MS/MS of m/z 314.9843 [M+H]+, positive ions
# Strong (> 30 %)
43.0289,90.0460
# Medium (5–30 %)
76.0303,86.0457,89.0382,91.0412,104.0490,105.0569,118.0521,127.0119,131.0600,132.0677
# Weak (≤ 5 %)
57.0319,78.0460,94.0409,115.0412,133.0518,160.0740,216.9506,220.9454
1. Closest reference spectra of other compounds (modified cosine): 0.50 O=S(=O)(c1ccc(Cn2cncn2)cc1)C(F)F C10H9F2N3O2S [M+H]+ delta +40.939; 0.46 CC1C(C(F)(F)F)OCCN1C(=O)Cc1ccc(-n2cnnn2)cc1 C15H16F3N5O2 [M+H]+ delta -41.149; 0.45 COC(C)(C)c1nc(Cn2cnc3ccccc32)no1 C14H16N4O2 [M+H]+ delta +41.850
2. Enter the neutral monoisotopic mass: 313.9777
3. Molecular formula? C8H7IN6
4. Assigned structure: Nc1nnnn1N=Cc1cccc(I)c1
5. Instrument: Orbitrap ID-X
6. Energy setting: 60% (normalized)
